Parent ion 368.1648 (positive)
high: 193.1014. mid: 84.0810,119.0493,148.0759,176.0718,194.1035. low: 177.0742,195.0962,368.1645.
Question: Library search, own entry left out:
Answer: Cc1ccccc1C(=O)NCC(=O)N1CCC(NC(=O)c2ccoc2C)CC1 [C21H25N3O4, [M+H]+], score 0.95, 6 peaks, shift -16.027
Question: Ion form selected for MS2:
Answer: [M+H]+
Question: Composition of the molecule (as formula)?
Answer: C17H25N3O4S
Question: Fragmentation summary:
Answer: 176.0718 C10H10NO2+; 119.0493 C8H7O+; 84.0810 C5H10N+
Question: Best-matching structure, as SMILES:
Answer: Cc1ccc(C(=O)NCC(=O)N2CCC(N(C)S(C)(=O)=O)CC2)cc1
Question: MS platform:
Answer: Bruker timsTOF Pro 2
Question: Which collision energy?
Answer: 20 eV
Question: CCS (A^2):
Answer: 181.5
